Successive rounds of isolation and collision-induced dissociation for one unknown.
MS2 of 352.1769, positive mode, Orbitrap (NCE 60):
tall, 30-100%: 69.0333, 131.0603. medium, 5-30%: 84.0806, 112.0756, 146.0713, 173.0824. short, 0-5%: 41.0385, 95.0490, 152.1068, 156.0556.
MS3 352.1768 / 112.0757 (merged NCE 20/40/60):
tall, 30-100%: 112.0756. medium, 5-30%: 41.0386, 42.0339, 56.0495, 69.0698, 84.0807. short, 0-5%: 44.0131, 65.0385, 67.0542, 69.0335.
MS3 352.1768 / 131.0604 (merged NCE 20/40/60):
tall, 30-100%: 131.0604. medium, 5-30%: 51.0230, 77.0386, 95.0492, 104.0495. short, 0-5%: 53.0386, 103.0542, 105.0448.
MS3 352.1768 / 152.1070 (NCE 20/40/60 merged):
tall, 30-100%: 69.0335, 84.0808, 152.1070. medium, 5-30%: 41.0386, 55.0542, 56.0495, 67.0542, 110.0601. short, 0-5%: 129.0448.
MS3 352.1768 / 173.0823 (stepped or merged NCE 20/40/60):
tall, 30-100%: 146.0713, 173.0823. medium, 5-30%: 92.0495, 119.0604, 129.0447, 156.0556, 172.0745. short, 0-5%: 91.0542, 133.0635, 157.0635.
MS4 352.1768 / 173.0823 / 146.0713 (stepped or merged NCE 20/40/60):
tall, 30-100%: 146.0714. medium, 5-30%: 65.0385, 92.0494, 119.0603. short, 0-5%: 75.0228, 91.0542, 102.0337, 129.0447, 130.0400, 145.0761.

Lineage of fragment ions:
C19H22N5O2+, minus C13H12N4O gives C6H10NO+
C19H22N5O2+, minus C11H15N3O2 gives C8H7N2+
C19H22N5O2+, minus C10H8N4O gives C9H14NO+
C19H22N5O2+, minus C10H13NO2 gives C9H9N4+, minus CHN gives C8H8N3+
Q: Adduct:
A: [M+H]+
Q: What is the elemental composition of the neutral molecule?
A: C19H21N5O2
Q: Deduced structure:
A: O=C(C1CC1)N1CCCC(c2nc(Cc3ccc4[nH]ncc4c3)no2)C1
